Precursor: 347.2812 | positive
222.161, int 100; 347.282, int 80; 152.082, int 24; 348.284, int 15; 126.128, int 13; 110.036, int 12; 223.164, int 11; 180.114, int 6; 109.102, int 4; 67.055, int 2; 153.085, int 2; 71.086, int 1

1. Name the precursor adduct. [M+H]+
2. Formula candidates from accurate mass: C20H34N4O (+1.9 ppm), C20H42S2 (+3.3 ppm), C19H38O5 (+5.8 ppm); 9 CHNOPSFCl formulas within 10 ppm
3. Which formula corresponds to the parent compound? C20H34N4O
4. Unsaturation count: 6
5. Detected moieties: urea, pyrrolidine, pyrazole
6. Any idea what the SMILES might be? CC(C)CCn1ncc(NC(=O)N2CCCC2C2CCC2)c1C(C)C
7. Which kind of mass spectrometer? Bruker timsTOF Pro 2
8. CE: 20/40/60 eV combined
9. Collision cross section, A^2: 197.2
